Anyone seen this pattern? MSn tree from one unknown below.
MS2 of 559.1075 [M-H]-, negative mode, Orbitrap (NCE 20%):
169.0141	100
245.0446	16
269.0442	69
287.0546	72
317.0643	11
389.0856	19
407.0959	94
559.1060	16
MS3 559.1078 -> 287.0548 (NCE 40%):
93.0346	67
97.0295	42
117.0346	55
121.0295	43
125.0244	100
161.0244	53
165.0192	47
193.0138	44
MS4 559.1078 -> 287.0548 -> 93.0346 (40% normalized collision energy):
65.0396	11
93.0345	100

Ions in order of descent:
C26H23O14- -(C11H12O8)-> C15H11O6- -(C9H6O5)-> C6H5O-
formula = C26H24O14
smiles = Oc1cc(C(=O)OC2C(c3c(O)cc(O)c(C(=O)c4ccc(O)cc4)c3O)OC(CO)C(O)C2O)cc(O)c1O
